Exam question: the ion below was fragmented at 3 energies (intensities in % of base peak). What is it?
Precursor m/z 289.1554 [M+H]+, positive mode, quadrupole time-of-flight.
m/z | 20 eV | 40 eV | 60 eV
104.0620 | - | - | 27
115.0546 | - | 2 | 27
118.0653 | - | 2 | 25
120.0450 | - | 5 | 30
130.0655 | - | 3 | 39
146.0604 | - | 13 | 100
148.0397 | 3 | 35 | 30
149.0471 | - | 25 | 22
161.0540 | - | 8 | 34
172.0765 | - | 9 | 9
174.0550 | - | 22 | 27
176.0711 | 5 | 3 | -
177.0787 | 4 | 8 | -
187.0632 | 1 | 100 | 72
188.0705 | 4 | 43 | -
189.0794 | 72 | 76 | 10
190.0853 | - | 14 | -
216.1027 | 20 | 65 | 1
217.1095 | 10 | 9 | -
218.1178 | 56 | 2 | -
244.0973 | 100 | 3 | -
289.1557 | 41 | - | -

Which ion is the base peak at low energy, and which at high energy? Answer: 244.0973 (C14H14NO3+) and 146.0604 (C9H8NO+), respectively.
{"fragments": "244.0973 C14H14NO3+, 218.1178 C13H16NO2+, 217.1095 C13H15NO2+, 216.1027 C13H14NO2+, 189.0794 C11H11NO2+, 188.0705 C11H10NO2+, 187.0632 C11H9NO2+, 174.0550 C10H8NO2+", "formula": "C16H20N2O3", "smiles": "CCNC(=O)c1cc2c(OCC)cc3c(c2[nH]1)OC(C)C3", "name": "5-ethoxy-N-ethyl-2-methyl-2H,3H,8H-furo[3,2-g]indole-7-carboxamide"}
